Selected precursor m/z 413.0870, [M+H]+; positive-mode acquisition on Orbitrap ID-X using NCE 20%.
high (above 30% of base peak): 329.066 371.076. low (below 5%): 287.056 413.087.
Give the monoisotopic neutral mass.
412.0794
Provide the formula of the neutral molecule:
C21H16O9
How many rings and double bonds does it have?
14
Name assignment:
3,7,4'-Tri-O-Acetyl Kaempferol
Identify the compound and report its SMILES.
CC(=O)Oc1ccc(-c2oc3cc(OC(C)=O)cc(O)c3c(=O)c2OC(C)=O)cc1
In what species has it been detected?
Tetrapanax papyrifer
